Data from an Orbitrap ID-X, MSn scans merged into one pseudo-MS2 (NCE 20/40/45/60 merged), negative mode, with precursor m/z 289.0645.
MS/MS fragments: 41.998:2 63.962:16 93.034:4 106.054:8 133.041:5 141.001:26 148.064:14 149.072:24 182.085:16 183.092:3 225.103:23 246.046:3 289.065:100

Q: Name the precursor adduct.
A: [M-H]-
Q: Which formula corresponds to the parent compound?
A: C14H14N2O3S
Q: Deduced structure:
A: N(c1ccc(NC(C)=O)cc1)S(=O)(=O)c1ccccc1
